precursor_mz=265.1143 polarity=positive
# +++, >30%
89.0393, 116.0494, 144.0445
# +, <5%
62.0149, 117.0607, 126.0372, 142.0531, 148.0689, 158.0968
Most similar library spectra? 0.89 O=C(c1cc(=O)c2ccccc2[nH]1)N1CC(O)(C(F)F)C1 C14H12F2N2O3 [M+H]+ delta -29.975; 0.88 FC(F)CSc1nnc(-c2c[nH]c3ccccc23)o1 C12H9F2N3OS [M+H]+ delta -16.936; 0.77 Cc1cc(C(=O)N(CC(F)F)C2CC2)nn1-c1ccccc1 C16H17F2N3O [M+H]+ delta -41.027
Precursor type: [M+H]+
Uncharged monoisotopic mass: 264.1074
Predicted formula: C14H14F2N2O
Which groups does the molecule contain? amide, benzene ring, indole
Top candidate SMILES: O=C(c1cc2ccccc2[nH]1)N(CC(F)F)C1CC1
Instrument: Bruker timsTOF Pro 2
Energy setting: stepped 20/40/60 eV
Collision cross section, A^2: 155.7
